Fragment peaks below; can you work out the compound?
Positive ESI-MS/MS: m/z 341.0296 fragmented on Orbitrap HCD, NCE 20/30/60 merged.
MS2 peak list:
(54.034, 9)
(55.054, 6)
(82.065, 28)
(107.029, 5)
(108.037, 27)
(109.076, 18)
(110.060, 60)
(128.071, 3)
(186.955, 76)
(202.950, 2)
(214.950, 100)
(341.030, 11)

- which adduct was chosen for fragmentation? [M+H]+
- Which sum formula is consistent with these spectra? C14H14BrFN2O2
- Putative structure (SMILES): CCc1nc(CNC(=O)c2cc(F)cc(Br)c2C)co1
